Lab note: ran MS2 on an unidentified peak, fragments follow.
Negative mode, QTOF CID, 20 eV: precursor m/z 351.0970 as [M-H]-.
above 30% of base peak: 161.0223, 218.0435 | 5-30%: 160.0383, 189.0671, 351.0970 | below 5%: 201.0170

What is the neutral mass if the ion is [M-H]-? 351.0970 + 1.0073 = 352.1043 Da.
Q: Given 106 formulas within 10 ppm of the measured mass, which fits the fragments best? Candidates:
C12H13FN8O4 -0.3 ppm, 100%
C14H16F4N2O4 -1.0 ppm, 100%
C17H15F3N2O3 +2.3 ppm, 100%
C15H12N8O3 +3.0 ppm, 100%
C17H15F3N2O3 and C15H12N8O3 explain the fragments about equally well. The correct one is C17H15F3N2O3 (+2.3 ppm, RDBE 10).
My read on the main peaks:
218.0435 C9H7F3NO2-, loss of C8H7NO
201.0170 C9H4F3O2-, loss of C8H10N2O
189.0671 C10H9N2O2-, loss of C7H5F3O
161.0223 C7H4F3O-, loss of C10H10N2O2
Give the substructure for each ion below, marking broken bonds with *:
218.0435 *NC(=O)COc1cccc(C(F)(F)F)c1
201.0170 *C(=O)COc1cccc(C(F)(F)F)c1
189.0671 *CC(=O)NC(=O)NCc1ccccc1
161.0223 *Oc1cccc(C(F)(F)F)c1
Best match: O=C(COc1cccc(C(F)(F)F)c1)NC(=O)NCc1ccccc1 [C17H15F3N2O3]
Some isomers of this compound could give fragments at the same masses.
